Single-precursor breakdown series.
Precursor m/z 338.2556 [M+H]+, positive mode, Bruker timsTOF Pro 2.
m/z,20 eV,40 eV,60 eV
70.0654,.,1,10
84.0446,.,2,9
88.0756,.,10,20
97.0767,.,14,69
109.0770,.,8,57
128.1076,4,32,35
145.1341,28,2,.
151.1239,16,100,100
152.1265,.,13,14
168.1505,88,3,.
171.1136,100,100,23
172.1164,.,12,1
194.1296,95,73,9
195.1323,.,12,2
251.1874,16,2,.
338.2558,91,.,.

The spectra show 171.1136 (C8H15N2O2+) as the strongest signal at low energy, with 151.1239 (C9H15N2+) taking its place at high energy.
{"formula": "C17H31N5O2", "smiles": "Cc1cc(C)n(CC(C)CNC(=O)NCC(C)N2CCOCC2)n1"}
